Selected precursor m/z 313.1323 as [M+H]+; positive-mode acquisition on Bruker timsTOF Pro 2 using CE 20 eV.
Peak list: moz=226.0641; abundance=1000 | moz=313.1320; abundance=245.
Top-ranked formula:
C15H21ClN2O3
Which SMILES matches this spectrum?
O=C(c1ccoc1Cl)N1CCCCC1CN1CCOCC1
